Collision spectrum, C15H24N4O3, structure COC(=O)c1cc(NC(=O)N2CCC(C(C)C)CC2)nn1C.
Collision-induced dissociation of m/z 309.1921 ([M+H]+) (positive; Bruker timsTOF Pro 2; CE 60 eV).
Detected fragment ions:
<peaks>
Peak: 69.0713 / 0.04
Peak: 83.0863 / 0.10
Peak: 84.0814 / 0.06
Peak: 85.0296 / 0.03
Peak: 93.0451 / 0.03
Peak: 110.0724 / 0.12
Peak: 112.0395 / 0.06
Peak: 112.0766 / 0.04
Peak: 112.1129 / 0.06
Peak: 122.0357 / 0.21
Peak: 123.0434 / 0.37
Peak: 128.1444 / 1.00
Peak: 136.0132 / 0.04
Peak: 150.0308 / 0.32
Peak: 154.0624 / 0.08
Peak: 182.0570 / 0.36
</peaks>
Collision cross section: 178.9
